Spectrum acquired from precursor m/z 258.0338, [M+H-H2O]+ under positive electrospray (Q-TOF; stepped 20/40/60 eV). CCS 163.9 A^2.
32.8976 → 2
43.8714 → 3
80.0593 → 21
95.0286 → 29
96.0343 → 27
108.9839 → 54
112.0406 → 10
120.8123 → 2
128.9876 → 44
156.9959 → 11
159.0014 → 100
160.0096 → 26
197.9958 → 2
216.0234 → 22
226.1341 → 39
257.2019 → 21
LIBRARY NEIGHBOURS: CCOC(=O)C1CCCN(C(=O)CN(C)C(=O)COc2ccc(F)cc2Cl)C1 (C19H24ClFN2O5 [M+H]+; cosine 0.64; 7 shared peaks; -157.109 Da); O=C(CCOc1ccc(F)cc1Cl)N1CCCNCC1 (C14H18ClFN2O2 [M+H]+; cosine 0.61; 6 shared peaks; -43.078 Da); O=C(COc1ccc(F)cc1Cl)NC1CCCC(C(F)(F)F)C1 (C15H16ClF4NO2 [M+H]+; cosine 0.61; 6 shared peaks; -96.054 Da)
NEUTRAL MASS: 275.0361
FORMULA: C11H11ClFNO4
FRAGMENTS: 159.0014 C7H5ClFO+; 108.9839 C6H2Cl+; 95.0286 C6H4F+
SMILES: C(=O)(O)CCNC(=O)COc1ccc(F)c(Cl)c1
NAME: 3-[2-(3-chloro-4-fluorophenoxy)acetamido]propanoic acid
